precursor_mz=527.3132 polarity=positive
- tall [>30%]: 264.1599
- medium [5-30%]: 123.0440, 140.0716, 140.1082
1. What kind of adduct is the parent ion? [2M+H]+
2. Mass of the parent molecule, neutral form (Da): 263.1521
3. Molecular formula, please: C15H21NO3
4. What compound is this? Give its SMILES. O=C(CC1CCCCC1)NCc1cc(O)cc(O)c1
5. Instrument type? Bruker timsTOF Pro 2
6. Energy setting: 40 eV
7. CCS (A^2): 231.2
